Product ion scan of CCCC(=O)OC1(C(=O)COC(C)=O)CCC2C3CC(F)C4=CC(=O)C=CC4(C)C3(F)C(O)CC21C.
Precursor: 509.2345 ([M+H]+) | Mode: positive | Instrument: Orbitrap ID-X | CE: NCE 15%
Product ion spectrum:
43.018=15
101.023=63
121.065=19
135.081=9
163.076=9
259.112=23
261.128=54
263.143=17
275.144=31
279.139=90
283.150=14
285.128=24
293.154=17
303.139=100
321.149=45
323.145=17
339.160=9
341.154=11
363.160=13
381.171=13
